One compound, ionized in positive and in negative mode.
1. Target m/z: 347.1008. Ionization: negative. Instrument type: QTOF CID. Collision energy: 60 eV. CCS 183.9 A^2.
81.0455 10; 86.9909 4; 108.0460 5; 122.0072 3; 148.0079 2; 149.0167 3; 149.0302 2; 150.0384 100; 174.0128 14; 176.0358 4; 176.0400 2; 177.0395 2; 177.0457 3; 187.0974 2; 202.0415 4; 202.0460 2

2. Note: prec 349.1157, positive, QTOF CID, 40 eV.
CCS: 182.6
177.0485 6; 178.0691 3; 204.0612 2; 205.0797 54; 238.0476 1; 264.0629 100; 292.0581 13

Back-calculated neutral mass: 348.1081 from 347.1008 as [M-H]-; 348.1084 from 349.1157 as [M+H]+.
formula	C16H20N4OS2
fragments	from the [M-H]- precursor, 174.0128 C8H4N3S-; 86.9909 C3H3OS-
smiles	CC(Sc1nc(N)c2c3c(sc2n1)CCCC3)C(=O)NC1CC1
